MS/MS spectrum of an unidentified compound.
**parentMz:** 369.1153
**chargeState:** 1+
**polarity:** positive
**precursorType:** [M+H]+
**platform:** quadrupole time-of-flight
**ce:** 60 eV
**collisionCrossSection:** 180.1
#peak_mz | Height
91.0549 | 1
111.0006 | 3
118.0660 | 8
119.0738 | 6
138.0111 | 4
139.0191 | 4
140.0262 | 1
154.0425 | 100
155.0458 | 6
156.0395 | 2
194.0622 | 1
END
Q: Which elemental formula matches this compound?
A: C16H21ClN4O2S
Q: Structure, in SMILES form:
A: Cc1nc(S(=O)(=O)N2CCN(c3cccc(Cl)c3)CC2C)cn1C
Q: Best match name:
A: 4-(3-chlorophenyl)-1-[(1,2-dimethyl-1H-imidazol-4-yl)sulfonyl]-2-methylpiperazine
